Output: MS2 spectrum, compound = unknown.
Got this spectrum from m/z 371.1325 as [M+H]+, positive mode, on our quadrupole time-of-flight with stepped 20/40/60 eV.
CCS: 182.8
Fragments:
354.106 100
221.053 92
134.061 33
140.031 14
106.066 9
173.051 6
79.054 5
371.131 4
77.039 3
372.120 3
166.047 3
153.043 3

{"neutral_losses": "H3N (ammonia) to 354.106", "formula": "C19H16F2N4O2", "smiles": "Cc1cn(-c2c(F)cccc2F)nc1C(=O)NCc1cccc(C(N)=O)c1"}
